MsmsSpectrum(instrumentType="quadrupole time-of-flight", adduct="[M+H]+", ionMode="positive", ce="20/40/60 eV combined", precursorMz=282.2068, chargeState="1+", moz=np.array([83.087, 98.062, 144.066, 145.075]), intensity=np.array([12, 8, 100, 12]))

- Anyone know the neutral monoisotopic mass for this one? 281.1991
- Write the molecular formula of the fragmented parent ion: C16H28NO3+
- Which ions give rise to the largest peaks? 144.066 C6H10NO3+, 83.087 C6H11+
- Fragment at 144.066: C6H10NO3+
- Anyone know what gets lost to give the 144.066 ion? C10H18
- State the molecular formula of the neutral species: C16H27NO3
- Ring/double-bond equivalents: 4
- Detected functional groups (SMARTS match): ester, amide
- Can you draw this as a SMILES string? CC1CCC(C(C)C)C(OC(=O)CNC(=O)C2CC2)C1
